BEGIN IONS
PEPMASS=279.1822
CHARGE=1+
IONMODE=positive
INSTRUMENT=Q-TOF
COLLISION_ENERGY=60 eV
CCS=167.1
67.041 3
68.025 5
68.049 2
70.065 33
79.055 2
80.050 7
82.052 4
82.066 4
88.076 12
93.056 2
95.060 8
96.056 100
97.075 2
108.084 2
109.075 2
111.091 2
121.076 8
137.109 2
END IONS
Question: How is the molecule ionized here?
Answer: [M+H]+
Question: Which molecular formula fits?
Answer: C14H22N4O2
Question: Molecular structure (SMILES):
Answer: CCC(C(=O)O)N1CCc2nnn(C3CC(C)C3)c2C1
